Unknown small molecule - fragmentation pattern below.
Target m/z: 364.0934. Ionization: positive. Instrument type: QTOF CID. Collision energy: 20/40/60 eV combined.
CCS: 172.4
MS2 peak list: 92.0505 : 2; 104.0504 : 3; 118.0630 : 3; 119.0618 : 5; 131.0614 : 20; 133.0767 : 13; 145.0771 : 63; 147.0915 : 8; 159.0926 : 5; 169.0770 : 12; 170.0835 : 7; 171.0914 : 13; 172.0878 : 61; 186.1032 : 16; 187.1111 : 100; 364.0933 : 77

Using [M+H]+, the arithmetic 364.0934 - 1.0073 gives 363.0861 Da for M.
Taking C17H15F2N3O2S from the 115 candidates at 10 ppm (+2.3 ppm error, RDBE 11).
Can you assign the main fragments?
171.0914 C11H11N2+, loss of C6H5F2NO2S
170.0835 C11H10N2+, loss of C6H6F2NO2S
The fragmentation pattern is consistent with Cc1cc(C)n(-c2ccccc2NS(=O)(=O)c2c(F)cccc2F)n1, formula C17H15F2N3O2S.
